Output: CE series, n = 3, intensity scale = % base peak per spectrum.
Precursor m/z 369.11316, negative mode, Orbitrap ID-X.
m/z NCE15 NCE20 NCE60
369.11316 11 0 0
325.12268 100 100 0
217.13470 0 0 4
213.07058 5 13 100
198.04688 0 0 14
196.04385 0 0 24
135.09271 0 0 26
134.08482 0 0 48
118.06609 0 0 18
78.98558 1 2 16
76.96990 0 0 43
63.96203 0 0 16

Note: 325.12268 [C15H21N2O4S-] is the top peak at low CE, replaced by 213.07058 [C9H13N2O2S-] once the energy is high.
By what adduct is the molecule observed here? [M-H]-. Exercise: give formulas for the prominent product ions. 325.12268 C15H21N2O4S-, 213.07058 C9H13N2O2S-, 198.04688 C8H10N2O2S-, 196.04385 C9H10NO2S-, 135.09271 C8H11N2-, 134.08482 C8H10N2-, 118.06609 C8H8N-, 78.98558 CH3O2S-. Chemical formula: C16H22N2O6S. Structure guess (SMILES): CC(NC(=O)C1(C(=O)O)CCOCC1)c1cccc(NS(C)(=O)=O)c1.
